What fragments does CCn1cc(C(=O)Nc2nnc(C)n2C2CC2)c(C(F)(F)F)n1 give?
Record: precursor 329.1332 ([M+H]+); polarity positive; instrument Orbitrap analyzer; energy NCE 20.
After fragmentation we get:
329.133/1000 [C13H16F3N6O+]
309.127/221 [C13H15F2N6O+]
289.121/188 [C13H14FN6O+]
191.043/117 [C7H6F3N2O+]
